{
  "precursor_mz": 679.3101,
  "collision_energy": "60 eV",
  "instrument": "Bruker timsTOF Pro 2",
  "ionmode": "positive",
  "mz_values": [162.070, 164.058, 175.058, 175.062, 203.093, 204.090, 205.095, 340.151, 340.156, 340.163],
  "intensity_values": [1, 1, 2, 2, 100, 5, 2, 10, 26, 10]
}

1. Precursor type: [2M+H]+
2. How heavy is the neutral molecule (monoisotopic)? 339.1507
3. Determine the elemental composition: C15H19F2N5O2
4. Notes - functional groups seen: amide, morpholine, pyrazole
5. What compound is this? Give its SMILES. CCn1cc(C(=O)N2CCOC(C(F)F)C2)c(-c2cnn(C)c2)n1
